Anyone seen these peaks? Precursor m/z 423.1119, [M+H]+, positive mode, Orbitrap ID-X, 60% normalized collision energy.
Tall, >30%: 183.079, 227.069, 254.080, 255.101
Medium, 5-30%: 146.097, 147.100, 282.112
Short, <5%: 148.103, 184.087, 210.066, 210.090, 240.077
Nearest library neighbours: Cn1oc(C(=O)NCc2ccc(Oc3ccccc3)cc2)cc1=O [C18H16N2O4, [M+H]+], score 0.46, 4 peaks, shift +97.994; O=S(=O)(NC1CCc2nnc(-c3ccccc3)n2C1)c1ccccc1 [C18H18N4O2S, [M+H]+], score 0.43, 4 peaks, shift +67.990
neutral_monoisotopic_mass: 422.1049
Possible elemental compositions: C11H16F2N10O4S (+0.3 ppm), C21H18N4O4S (-0.6 ppm), C24H17F3N2S (-4.3 ppm); 123 CHNOPSFCl formulas within 5 ppm
Provide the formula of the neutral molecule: C21H18N4O4S
Which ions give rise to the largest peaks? 210.066 C12H8N3O+
Class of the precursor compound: Organoheterocyclic compounds > Pyridines and derivatives > Bipyridines and oligopyridines
Any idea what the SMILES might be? c1(-c2cncc(NS(=O)(=O)c3ccccc3)c2)ccc2ncc(C(=O)OCC)n2c1
